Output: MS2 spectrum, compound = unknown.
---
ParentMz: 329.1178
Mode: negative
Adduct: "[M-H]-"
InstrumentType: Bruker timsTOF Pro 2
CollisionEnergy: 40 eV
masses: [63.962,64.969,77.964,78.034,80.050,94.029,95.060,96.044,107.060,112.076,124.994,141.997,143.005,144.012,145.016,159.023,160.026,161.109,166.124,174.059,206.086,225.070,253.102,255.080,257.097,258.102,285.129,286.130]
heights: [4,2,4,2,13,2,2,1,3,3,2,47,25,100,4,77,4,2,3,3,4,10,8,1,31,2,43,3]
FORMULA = C14H22N2O5S
NAME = 4-({2-[1-(methoxymethyl)cyclobutyl]ethyl}sulfamoyl)-1-methyl-1H-pyrrole-2-carboxylic acid
SMILES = COCC1(CCNS(=O)(=O)c2cc(C(=O)O)n(C)c2)CCC1
